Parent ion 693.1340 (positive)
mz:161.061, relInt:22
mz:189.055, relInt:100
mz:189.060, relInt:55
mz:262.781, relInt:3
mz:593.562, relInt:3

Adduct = [2M+H]+
Neutral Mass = 346.0623
Formula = C16H14N2O5S
Groups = carboxylic acid; amide; methoxy; benzene ring; thiazole
Smiles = COc1cccc2c1OCC(C(=O)NCc1nc(C(=O)O)cs1)=C2
Instrument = Bruker timsTOF Pro 2
Collision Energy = 60 eV
Ccs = 240.0
